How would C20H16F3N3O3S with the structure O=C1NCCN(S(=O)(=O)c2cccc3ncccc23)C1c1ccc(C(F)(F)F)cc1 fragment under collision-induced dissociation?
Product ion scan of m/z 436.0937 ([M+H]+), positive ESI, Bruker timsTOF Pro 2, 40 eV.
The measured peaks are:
strong (>30%): 128.050 129.058 130.065 [C9H8N+] 223.068 [C11H9F2N2O+] 224.076 243.075 [C11H10F3N2O+] 408.099 [C19H17F3N3O2S+]
medium (5-30%): 194.028 215.080 [C10H10F3N2+] 235.054 365.057 [C17H12F3N2O2S+] 436.096 [C20H17F3N3O3S+]
